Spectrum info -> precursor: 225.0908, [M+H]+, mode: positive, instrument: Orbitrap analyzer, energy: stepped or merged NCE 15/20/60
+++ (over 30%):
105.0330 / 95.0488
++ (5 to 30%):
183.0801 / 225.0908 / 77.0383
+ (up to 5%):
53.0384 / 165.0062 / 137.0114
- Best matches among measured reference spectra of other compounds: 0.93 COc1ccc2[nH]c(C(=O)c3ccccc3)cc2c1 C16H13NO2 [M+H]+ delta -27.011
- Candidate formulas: C15H12O2 (-0.9 ppm), C6H14FN4O2P (-1.4 ppm), C8H12N6S (-4.0 ppm), C10H12F4O (+4.9 ppm); 8 CHNOPSFCl formulas within 5 ppm
- Write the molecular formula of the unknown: C15H12O2
- What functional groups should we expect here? ketone; phenol; benzene ring
- Tentative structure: O=C(C=Cc1ccccc1O)c1ccccc1
- Name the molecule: 2-Hydroxychalcone
